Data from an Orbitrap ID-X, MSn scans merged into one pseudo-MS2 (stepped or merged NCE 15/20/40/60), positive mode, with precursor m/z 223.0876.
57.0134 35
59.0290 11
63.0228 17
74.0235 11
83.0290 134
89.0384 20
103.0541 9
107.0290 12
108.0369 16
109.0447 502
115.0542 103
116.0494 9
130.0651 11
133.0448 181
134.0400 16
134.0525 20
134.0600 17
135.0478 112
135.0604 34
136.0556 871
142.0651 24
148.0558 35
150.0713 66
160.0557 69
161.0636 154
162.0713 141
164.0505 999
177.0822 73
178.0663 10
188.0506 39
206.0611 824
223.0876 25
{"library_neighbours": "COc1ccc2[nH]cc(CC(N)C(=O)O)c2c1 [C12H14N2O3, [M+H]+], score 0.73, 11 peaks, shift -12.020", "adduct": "[M+H]+", "formula": "C11H11FN2O2", "neutral_losses": "H3N (ammonia) to 206.0611", "class": "Organoheterocyclic compounds > Indoles and derivatives", "smiles": "NC(Cc1c[nH]c2cc(F)ccc12)C(=O)O", "name": "6-Fluoro-DL-tryptophan"}
